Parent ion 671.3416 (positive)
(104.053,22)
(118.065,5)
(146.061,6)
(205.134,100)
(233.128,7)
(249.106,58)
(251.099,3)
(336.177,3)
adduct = [2M+H]+
formula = C17H25N3O2S
fragments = 249.106 C13H17N2OS+, 233.128 C13H17N2O2+, 205.134 C12H17N2O+, 146.061 C9H8NO+, 118.065 C8H8N+, 104.053 C4H10NS+
smiles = CCCNC(=O)CNc1ccc(CC(=O)N2CCSCC2)cc1
instrument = Bruker timsTOF Pro 2
collision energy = 60 eV
ccs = 268.0
